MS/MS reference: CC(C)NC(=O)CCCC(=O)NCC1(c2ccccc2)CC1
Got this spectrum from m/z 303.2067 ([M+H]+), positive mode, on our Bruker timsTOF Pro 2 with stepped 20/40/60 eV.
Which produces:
Mz = [77.039, 86.060, 91.054, 103.055, 114.055, 116.062, 128.108, 129.070, 131.086, 156.103, 244.134, 303.207]
abundance = [9, 58, 67, 61, 53, 13, 22, 11, 100, 100, 59, 16]
label = ["C6H5+", "C4H8NO+", "C7H7+", "C8H7+", "C5H8NO2+", "C9H8+", "C7H14NO+", "C10H9+", "C10H11+", "C8H14NO2+", "C15H18NO2+", "C18H27N2O2+"]
CCS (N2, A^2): 178.6
